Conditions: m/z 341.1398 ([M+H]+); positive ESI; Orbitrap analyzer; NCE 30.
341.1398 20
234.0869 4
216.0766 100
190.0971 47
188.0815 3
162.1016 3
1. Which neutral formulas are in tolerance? C13H17F5N4O (+0.8 ppm), C18H17FN4O2 (-3.0 ppm), C12H22ClFN4O4 (+3.4 ppm), C18H22F2O2S (+4.9 ppm); 31 CHNOPSFCl formulas within 5 ppm
2. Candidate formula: C18H17FN4O2
3. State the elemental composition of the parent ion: C18H18FN4O2+
4. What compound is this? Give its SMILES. Cc1ccn2c(=O)c(NC(=O)Nc3ccc(C)c(F)c3)c(C)nc2c1
